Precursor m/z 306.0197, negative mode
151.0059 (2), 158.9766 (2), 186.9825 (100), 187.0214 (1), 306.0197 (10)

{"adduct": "[M-H]-", "neutral_mass": "307.0279", "formula": "C14H11Cl2N3O", "smiles": "O=C(NN=Cc1cccc(Cl)c1Cl)Nc1ccccc1", "instrument": "Orbitrap ID-X", "collision_energy": "NCE 15"}
